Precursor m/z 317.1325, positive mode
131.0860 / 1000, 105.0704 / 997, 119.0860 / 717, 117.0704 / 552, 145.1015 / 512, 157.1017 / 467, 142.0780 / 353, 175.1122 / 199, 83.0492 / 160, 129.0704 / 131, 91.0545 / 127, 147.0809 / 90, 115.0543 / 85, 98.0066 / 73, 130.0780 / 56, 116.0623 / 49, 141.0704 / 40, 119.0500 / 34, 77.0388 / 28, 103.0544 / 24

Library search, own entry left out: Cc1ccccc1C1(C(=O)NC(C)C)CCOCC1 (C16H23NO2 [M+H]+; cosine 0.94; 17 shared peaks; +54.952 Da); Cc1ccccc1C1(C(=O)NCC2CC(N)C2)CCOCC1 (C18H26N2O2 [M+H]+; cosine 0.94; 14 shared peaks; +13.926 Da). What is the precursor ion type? [M+H]+. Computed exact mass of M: 316.1245. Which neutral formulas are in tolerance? C17H20N2O2S (+2.1 ppm), C16H25ClO2S (-3.7 ppm), C9H19ClF2N6O2 (+8.3 ppm); 52 CHNOPSFCl formulas within 10 ppm. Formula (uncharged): C17H20N2O2S. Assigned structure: Cc1ccccc1C1(C(=O)NCc2nccs2)CCOCC1. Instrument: Bruker timsTOF Pro 2. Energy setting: 40 eV. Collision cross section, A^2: 174.2.
